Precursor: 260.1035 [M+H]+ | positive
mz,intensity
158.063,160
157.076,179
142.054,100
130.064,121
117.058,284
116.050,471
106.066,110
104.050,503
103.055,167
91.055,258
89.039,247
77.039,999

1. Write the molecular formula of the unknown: C13H13N3O3
2. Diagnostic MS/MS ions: 77.039 = phenyl
3. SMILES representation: Cc1nn(-c2ccccc2)cc1C(=O)NCC(=O)O
4. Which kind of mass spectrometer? Bruker timsTOF Pro 2
5. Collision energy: 60 eV
6. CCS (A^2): 163.6
